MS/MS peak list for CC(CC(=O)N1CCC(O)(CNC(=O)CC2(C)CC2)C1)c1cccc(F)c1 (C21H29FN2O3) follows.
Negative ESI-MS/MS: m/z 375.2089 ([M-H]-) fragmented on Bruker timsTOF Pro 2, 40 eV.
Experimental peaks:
[84.0462, 0.09]
[94.0285, 0.05]
[112.0752, 0.05]
[163.0559, 0.20]
[178.0661, 0.06]
[180.0815, 0.16]
[180.0852, 0.07]
[180.0878, 0.09]
[194.0994, 1.00]
[208.1160, 0.08]
[211.1464, 0.31]
[261.1411, 0.11]
